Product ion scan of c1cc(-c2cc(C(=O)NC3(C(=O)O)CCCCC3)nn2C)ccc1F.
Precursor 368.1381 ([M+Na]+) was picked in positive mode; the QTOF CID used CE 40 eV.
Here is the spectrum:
242.0702   100
243.0549   46
243.0656   17
203.1186   11
203.0585   5
Ion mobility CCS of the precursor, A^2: 198.6
